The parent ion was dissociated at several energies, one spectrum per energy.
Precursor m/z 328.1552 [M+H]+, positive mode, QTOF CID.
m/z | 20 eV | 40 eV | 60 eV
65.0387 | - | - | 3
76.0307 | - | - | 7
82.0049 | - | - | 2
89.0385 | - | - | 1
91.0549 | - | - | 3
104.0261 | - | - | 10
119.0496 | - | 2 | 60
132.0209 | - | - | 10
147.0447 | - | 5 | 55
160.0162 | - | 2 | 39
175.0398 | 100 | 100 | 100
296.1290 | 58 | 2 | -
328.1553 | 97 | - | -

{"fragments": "296.1290 C18H18NO3+; 175.0398 C10H7O3+; 147.0447 C9H7O2+; 119.0496 C8H7O+; 104.0261 C7H4O+", "formula": "C19H21NO4", "smiles": "COc1ccc2occ(C(=O)N3CC4CC5CC4C3C5OC)c2c1"}
